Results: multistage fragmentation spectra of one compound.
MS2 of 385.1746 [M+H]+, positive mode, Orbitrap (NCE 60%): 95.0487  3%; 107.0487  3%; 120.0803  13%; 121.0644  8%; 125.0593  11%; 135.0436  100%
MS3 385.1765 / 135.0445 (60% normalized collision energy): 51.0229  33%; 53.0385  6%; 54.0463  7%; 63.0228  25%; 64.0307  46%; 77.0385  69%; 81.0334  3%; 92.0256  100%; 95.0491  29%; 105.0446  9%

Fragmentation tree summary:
C21H25N2O5+, minus C13H18N2O3 gives C8H7O2+
Q: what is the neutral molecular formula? C21H24N2O5
Tentative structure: COC(=O)C(Cc1ccccc1)NC(=O)CCNC(=O)c1cccc(OC)c1
